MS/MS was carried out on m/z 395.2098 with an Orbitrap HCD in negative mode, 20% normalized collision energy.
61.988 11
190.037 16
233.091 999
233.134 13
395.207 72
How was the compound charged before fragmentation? [M-H]-
Determine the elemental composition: C22H28N4O3
SMILES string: CC(C)C(NC(=O)N1CCN(c2ccccc2)CC1)C(=O)Nc1ccc(O)cc1
